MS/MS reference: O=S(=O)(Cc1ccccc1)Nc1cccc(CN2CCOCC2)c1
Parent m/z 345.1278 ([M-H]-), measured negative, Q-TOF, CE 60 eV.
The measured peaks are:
63.963 = 2 "O2S-" | 90.034 = 7 "C6H4N-" | 102.034 = 6 "C7H4N-" | 102.037 = 6 | 103.041 = 10 |
103.044 = 6 "C7H5N-" | 103.057 = 3 "C8H7-" | 105.059 = 5 "C7H7N-" | 189.104 = 100 "C11H13N2O-" | 190.112 = 80 "C11H14N2O-"
